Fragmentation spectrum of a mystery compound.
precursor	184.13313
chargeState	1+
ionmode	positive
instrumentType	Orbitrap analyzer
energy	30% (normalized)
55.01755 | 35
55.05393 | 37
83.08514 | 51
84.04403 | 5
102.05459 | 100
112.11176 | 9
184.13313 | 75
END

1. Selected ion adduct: [M+H]+
2. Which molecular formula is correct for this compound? C10H17NO2
3. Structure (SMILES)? O=C(O)C1CN(C2CCCCC2)C1
4. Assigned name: 1-cyclohexylazetidine-3-carboxylic acid
